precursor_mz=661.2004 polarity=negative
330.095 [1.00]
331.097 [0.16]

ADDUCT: [2M-H]-
FORMULA: C15H16F3NO4
INSTRUMENT: Bruker timsTOF Pro 2
COLLISION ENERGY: 20 eV
CCS: 234.5
